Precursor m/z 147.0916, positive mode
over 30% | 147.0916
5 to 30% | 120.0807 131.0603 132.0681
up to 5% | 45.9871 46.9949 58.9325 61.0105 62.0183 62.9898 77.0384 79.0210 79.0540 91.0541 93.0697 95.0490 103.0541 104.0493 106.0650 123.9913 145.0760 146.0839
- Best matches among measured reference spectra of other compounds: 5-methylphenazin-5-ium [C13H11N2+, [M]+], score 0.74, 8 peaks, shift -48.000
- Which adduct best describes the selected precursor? [M+H]+
- What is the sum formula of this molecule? C9H10N2
- Losses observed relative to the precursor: CH3 (a methyl radical) to 132.0681
- Which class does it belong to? Benzimidazoles
- Assigned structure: Cc1cc2nc[nH]c2cc1C
- So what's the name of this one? 5,6-Dimethylbenzimidazole
- Instrument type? Orbitrap ID-X
- Which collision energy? merged NCE 20/60
